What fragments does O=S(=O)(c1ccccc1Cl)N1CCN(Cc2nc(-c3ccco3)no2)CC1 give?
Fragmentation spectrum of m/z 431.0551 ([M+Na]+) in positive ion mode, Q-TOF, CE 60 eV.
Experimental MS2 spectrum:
+++ [30-100%]: 97.077 [C5H9N2+], 83.061 [C4H7N2+], 273.047 | ++ [5-30%]: 68.049 [C4H6N+], 70.065 [C4H8N+], 82.053 [C4H6N2+] | + [0-5%]: 275.038, 111.000 [C6H4Cl+], 69.057 [C4H7N+]
CCS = 188.6
